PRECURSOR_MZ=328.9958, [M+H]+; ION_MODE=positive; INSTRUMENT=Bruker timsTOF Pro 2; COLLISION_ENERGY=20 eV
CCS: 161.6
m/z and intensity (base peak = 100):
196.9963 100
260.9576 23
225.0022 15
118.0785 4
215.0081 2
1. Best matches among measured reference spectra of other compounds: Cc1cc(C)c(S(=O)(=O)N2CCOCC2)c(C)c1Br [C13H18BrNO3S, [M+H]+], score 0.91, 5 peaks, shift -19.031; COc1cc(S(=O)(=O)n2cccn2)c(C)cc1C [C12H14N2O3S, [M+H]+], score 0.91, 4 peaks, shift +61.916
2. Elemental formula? C12H13BrN2O2S
3. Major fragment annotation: 260.9576 C9H10BrO2S+, 196.9963 C9H10Br+, 118.0785 C9H10+
4. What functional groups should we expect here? benzene ring, pyrazole, aryl bromide
5. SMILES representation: Cc1cc(C)c(S(=O)(=O)n2cccn2)c(C)c1Br
